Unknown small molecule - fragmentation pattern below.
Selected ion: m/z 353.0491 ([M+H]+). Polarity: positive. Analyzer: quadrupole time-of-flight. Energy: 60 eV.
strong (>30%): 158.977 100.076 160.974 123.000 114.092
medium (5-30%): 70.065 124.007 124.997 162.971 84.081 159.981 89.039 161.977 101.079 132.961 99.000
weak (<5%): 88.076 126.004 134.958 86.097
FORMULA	C13H18Cl2N2O3S
SMILES	Cc1cc(Cl)c(Cl)cc1S(=O)(=O)NCCN1CCOCC1
NAME	4,5-dichloro-2-methyl-N-[2-(morpholin-4-yl)ethyl]benzene-1-sulfonamide
